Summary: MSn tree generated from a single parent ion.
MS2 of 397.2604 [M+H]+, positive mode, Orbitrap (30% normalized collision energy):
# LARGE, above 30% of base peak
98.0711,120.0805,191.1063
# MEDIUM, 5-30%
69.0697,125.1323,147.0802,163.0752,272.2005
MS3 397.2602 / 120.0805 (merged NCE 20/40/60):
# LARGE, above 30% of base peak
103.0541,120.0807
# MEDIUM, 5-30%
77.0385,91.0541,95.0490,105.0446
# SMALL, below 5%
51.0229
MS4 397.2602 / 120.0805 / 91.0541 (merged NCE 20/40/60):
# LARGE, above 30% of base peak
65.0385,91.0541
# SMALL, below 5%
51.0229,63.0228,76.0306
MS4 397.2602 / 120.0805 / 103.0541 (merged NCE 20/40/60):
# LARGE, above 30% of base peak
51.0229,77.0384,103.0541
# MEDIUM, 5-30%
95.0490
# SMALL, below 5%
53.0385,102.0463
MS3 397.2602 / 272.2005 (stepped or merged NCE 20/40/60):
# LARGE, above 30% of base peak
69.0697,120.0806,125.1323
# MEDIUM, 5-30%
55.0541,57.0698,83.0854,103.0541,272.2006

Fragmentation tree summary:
C23H33N4O2+, minus C15H23N3O2 gives C8H10N+, minus CH3N gives C7H7+
C23H33N4O2+, minus C15H23N3O2 gives C8H10N+, minus H3N gives C8H7+
C23H33N4O2+, minus C5H7N3O gives C18H26NO+
- Assigned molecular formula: C23H32N4O2
- Any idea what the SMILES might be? CC(C)C1CCC(C(=O)NC(Cc2ccccc2)C(=O)Nc2cnn(C)c2)CC1
